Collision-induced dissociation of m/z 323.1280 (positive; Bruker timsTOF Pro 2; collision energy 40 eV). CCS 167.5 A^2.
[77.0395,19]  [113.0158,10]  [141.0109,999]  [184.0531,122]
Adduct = [M+H]+
Candidate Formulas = C14H24Cl2N2O2 (-2.4 ppm), C15H19ClN4O2 (+3.3 ppm), C8H15F5N6O2 (+9.5 ppm); 59 CHNOPSFCl formulas within 10 ppm
Formula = C15H19ClN4O2
Fragments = 184.0531 C9H11ClNO+; 141.0109 C7H6ClO+
Smiles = CN(Cc1cc(O)ccc1Cl)Cc1nnc2n1CCOCC2
